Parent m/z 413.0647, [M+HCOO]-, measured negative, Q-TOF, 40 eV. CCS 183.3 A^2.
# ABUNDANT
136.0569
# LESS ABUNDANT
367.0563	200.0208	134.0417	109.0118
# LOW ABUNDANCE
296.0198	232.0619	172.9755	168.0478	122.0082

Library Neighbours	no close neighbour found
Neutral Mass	368.0665
Candidate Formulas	C16H17FN2O3S2 (+0.1 ppm), C14H19F2O5PS (+1.7 ppm), C10H16N4O9S (+7.3 ppm); 172 CHNOPSFCl formulas within 10 ppm
Formula	C16H17FN2O3S2
Neutral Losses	CH2O2 (formic acid from the adduct) to 367.0563
Smiles	CC(=O)NCCc1ccc(S(=O)(=O)N2CCc3c(F)cccc32)s1
